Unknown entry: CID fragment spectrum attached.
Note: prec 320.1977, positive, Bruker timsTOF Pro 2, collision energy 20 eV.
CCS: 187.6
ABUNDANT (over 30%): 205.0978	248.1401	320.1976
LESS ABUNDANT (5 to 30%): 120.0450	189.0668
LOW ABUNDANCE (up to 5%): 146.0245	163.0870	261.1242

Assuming [M+H]+, subtracting the adduct gives 320.1977 - 1.0073 = 319.1904 Da for the neutral.
Within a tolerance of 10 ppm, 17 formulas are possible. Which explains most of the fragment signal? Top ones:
C10H25N9OS +0.5 ppm, 85%
C15H30NO4P -2.6 ppm, 87%
C17H25N3O3 +2.6 ppm, 100%
C16H30ClNO3 -3.1 ppm, 87%
best_formula=C17H25N3O3 ppm_error=+2.6 rdbe=7
Top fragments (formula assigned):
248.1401 C13H18N3O2+, loss of C4H8O
205.0978 C11H13N2O2+, loss of C6H13NO
189.0668 C10H9N2O2+, loss of C7H17NO
163.0870 C9H11N2O+, loss of C8H15NO2
120.0450 C7H6NO+, loss of C10H20N2O2
Candidate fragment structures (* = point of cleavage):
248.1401 *CCN(*)C(=O)c1ccc(NC(=O)NC(C)C)cc1
205.0978 *C(=O)c1ccc(NC(=O)NC(C)C)cc1
Formula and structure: C17H25N3O3; CC(C)NC(=O)Nc1ccc(C(=O)N2CCOCC2(C)C)cc1
